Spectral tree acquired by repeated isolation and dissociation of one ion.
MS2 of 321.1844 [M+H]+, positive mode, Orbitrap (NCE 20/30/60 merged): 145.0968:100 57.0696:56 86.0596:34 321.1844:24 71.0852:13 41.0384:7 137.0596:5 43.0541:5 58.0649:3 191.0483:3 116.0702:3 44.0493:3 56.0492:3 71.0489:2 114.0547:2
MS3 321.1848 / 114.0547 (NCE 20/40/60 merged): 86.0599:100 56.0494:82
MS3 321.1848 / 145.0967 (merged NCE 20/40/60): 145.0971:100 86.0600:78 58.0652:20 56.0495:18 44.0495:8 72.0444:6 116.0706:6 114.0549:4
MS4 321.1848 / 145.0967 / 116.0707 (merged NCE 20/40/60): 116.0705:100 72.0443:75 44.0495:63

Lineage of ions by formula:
C14H29N2O4S+, minus C9H21NO2S gives C5H8NO2+
C14H29N2O4S+, minus C8H16O2S gives C6H13N2O2+, minus CH3N gives C5H10NO2+
What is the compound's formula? C14H28N2O4S. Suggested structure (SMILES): CNC(=O)C1CN(S(=O)(=O)CC(C(C)C)C(C)C)CCO1.
